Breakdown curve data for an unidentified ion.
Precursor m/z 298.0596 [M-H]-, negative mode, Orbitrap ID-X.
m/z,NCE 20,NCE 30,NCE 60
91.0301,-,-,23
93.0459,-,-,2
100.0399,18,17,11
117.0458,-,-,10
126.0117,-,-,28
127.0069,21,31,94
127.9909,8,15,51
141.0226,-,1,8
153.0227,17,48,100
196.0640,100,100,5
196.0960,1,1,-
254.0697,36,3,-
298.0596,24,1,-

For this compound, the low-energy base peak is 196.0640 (C9H11ClN3-) and the high-energy base peak is 153.0227 (C7H6ClN2-).
1. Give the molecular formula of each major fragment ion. 254.0697 C11H13ClN3O2-, 196.0640 C9H11ClN3-, 153.0227 C7H6ClN2-, 127.9909 C5H3ClNO-, 127.0069 C5H4ClN2-, 100.0399 C4H6NO2-, 91.0301 C5H3N2-
2. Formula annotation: C12H14ClN3O4
3. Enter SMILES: O=C(O)c1cnc(N2CCN(C(=O)CO)CC2)c(Cl)c1
